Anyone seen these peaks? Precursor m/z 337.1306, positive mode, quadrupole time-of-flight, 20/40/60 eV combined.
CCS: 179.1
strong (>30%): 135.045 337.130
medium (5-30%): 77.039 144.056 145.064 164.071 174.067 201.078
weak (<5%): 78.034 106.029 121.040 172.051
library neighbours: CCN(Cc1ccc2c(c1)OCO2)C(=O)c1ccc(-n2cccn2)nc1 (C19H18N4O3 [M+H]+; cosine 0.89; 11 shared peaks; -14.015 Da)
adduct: [M+H]+
formula: C18H16N4O3
fragments: 201.078 C10H9N4O+; 174.067 C9H8N3O+; 135.045 C8H7O2+
diagnostic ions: 135.045 = methylenedioxybenzyl or methoxybenzoyl; 77.039 = phenyl
smiles: CN(Cc1ccc2c(c1)OCO2)C(=O)c1ccc(-n2cccn2)nc1
